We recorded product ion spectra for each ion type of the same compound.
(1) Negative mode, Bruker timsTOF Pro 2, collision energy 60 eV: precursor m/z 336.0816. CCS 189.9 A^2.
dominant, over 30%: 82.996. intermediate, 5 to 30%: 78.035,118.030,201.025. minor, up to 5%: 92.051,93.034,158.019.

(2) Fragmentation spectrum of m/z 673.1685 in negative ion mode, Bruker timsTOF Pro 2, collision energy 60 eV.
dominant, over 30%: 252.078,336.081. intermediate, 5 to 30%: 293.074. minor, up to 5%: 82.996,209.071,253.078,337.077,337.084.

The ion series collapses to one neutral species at 337.0889 from 336.0816 as [M-H]-, 337.0879 from 673.1685 as [2M-H]-.
FORMULA	C18H15N3O2S
FRAGMENTS	from the [M-H]- precursor, 201.025 C11H7NOS-; 118.030 C7H4NO-; 82.996 C4H3S-; 78.035 C5H4N-
SMILES	O=C(NCc1ccncc1)c1ccc(NC(=O)c2ccsc2)cc1
NAME	N-(4-{[(pyridin-4-yl)methyl]carbamoyl}phenyl)thiophene-3-carboxamide
